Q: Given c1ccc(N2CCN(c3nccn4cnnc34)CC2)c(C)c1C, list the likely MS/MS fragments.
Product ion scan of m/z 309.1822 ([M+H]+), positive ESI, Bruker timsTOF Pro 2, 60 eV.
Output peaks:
132.0813|100
133.0888|53
135.0669|45
162.0781|38
118.0653|32
121.0516|19
105.0705|17
108.0562|16
94.0407|15
117.0577|15
77.0394|13
91.0549|12
130.0659|11
79.0551|11
131.0733|11
81.0456|10
